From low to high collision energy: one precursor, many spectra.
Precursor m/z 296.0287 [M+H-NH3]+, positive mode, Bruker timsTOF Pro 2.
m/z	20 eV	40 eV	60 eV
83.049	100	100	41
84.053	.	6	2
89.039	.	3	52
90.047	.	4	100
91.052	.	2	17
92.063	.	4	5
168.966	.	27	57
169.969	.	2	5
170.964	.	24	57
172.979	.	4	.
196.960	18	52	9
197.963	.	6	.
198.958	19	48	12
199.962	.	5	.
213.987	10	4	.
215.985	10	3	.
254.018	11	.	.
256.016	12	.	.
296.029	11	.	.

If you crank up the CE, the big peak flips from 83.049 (C5H7O+) to 90.047 (C7H6+).
1. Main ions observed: 254.018 C11H13BrNO+, 213.987 C8H9BrNO+, 196.960 C8H6BrO+, 168.966 C7H6Br+, 90.047 C7H6+, 89.039 C7H5+, 83.049 C5H7O+
2. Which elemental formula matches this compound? C13H17BrN2O2
3. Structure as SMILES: Cc1cc(Br)cc(C(=O)NC(C)(C)CC(N)=O)c1
